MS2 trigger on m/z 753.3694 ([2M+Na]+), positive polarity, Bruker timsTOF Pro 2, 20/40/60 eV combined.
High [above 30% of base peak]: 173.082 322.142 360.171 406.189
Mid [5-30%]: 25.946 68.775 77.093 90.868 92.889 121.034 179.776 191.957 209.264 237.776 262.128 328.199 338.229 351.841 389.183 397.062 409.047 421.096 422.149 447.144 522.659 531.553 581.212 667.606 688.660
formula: C19H25F2N3O2
